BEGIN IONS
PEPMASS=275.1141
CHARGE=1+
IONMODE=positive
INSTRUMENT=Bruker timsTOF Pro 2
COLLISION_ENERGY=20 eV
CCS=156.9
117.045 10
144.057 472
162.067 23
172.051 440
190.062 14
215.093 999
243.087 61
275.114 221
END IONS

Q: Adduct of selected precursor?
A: [M+H]+
Q: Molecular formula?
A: C13H14N4O3
Q: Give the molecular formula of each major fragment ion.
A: 243.087 C12H11N4O2+, 215.093 C11H11N4O+, 172.051 C9H6N3O+, 144.057 C8H6N3+
Q: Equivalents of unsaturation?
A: 9
Q: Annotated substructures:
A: ester; amide; methoxy; pyridine; pyrazole
Q: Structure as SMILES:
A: COC(=O)CN(C)C(=O)c1cccc(-n2cccn2)n1
